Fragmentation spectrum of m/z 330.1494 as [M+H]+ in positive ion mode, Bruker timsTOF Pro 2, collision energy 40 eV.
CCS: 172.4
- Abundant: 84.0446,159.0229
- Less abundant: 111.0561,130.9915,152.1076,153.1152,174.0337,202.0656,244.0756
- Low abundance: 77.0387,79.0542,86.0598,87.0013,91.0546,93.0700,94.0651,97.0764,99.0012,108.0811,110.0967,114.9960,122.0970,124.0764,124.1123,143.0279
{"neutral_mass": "329.1409", "precursor_ion": "C14H24N3O4S+", "fragments": "244.0756 C9H14N3O3S+; 202.0656 C7H12N3O2S+; 153.1152 C9H15NO+; 152.1076 C9H14NO+; 130.9915 C3H3N2O2S+; 114.9960 C3H3N2OS+; 93.0700 C7H9+; 84.0446 C4H6NO+", "formula": "C14H23N3O4S", "rdbe": "5", "groups": "alcohol; sulfonamide; morpholine; pyrazole", "smiles": "c1cnn(CC)c1S(=O)(=O)N1CCOCC1C1CCCC1O", "name": "2-{4-[(1-ethyl-1H-pyrazol-5-yl)sulfonyl]morpholin-3-yl}cyclopentan-1-ol"}
